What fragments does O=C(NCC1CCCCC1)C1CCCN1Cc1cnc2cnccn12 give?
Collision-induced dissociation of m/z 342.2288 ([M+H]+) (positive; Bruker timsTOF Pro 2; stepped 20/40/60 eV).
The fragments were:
m/z	norm. int.
120.0567	2
126.1284	6
132.0563	100
223.1810	26
342.2295	9
CCS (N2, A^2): 192.2
